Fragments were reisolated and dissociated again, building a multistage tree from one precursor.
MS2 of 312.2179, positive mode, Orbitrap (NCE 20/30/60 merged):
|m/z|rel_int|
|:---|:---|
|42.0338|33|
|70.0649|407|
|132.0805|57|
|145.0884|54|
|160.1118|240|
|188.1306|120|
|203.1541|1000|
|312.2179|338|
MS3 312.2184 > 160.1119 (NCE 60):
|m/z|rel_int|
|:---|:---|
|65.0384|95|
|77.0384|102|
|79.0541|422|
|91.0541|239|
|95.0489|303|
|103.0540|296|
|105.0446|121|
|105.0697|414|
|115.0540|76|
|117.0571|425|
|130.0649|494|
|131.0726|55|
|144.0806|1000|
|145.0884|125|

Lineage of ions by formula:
C18H26N5+ -(C7H12N4)-> C11H14N+
1. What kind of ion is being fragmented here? [M+H]+
2. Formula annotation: C18H25N5
3. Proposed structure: Cc1cccc(N2CCN(Cc3nnc4n3CCC4)CC2)c1C
